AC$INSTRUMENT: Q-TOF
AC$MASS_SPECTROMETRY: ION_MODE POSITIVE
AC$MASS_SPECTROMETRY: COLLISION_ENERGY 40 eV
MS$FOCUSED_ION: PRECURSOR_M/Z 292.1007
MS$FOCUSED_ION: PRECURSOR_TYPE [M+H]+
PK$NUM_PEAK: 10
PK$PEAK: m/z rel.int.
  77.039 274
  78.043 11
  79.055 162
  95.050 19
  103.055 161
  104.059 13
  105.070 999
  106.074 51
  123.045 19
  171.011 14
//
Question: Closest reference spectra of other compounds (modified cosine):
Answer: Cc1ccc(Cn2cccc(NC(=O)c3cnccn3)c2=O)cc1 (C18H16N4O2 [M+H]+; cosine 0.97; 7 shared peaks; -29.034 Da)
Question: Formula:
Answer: C15H17NO3S
Question: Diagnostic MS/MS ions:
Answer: 77.039 = phenyl
Question: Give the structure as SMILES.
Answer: C(CNS(=O)(=O)c1ccccc1OC)c1ccccc1
Question: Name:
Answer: 2-methoxy-N-(2-phenylethyl)benzene-1-sulfonamide
